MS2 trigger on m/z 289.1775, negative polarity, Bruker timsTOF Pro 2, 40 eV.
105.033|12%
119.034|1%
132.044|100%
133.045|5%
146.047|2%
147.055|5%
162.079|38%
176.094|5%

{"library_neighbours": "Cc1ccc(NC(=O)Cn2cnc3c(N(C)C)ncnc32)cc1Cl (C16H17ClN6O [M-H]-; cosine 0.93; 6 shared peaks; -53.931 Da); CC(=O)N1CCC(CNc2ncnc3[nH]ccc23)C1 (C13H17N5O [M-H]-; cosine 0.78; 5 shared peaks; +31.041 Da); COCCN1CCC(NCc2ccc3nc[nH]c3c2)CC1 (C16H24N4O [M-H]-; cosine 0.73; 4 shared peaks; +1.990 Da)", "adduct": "[M-H]-", "formula": "C14H22N6O", "fragments": "176.094 C8H10N5-, 162.079 C7H8N5-", "smiles": "CN(C)c1ncnc2c1ncn2CC(=O)NCC(C)(C)C", "name": "2-[6-(dimethylamino)-9H-purin-9-yl]-N-(2,2-dimethylpropyl)acetamide"}
